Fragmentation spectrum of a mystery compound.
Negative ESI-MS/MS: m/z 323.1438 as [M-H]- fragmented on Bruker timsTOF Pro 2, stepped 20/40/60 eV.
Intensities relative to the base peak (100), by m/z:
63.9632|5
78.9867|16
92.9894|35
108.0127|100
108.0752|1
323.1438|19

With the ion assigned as [M-H]-, the free molecule has mass 323.1438 + 1.0073 = 324.1511.
Taking C16H24N2O3S from the 39 candidates at 10 ppm (+1.0 ppm error, RDBE 6).
Working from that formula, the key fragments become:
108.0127 C2H6NO2S-, loss of C14H17NO
92.9894 CH3NO2S-, loss of C15H20NO
78.9867 CH3O2S-, loss of C15H20N2O
63.9632 O2S-, loss of C16H23N2O
Note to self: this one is CNS(=O)(=O)CC(=O)NCC1(c2ccc(C)c(C)c2)CCC1, C16H24N2O3S.
